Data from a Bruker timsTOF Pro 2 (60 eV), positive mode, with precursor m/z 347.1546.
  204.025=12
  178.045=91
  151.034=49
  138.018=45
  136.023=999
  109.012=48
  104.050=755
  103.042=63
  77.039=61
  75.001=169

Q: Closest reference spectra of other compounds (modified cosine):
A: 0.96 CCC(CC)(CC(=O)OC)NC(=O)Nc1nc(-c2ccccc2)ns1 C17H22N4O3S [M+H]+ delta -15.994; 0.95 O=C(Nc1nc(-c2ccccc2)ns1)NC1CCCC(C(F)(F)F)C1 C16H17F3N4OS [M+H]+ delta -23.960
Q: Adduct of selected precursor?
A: [M+H]+
Q: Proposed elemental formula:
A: C17H22N4O2S
Q: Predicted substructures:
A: urea; benzene ring
Q: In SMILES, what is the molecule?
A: n1c(-c2ccccc2)nsc1NC(=O)NC(CC)C1CCOCC1
